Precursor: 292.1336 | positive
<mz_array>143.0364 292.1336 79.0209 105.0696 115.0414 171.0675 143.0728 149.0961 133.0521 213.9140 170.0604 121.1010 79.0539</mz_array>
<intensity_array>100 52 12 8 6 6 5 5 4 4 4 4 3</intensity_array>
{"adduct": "[M+H-H2O]+", "neutral_mass": "309.1365", "formula": "C19H19NO3", "fragments": "171.0675 C11H9NO+, 170.0604 C11H8NO+, 149.0961 C10H13O+, 143.0728 C10H9N+, 143.0364 C9H5NO+, 133.0521 C8H7NO+, 115.0414 C8H5N+, 105.0696 C8H9+", "class": "Indoles and derivatives / Indolecarboxylic acids and derivatives", "smiles": "Cc1ccc(C)c(OCCn2cc(C(=O)O)c3ccccc32)c1", "instrument": "Orbitrap ID-X", "collision_energy": "stepped or merged NCE 20/45/60"}
